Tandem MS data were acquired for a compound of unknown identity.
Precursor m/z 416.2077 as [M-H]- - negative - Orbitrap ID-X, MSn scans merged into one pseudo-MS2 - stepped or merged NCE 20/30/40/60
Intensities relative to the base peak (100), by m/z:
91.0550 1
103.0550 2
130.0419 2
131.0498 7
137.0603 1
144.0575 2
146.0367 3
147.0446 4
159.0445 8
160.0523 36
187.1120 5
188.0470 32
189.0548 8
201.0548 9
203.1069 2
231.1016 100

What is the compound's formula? C23H31NO6. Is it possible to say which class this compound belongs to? Organic acids and derivatives > Carboxylic acids and derivatives. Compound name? EiM07-16987. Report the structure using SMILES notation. C(=O)(O)C(CC(C)C)NC(=O)C(C)Oc1ccc2c(CCCC)cc(=O)oc2c1C.
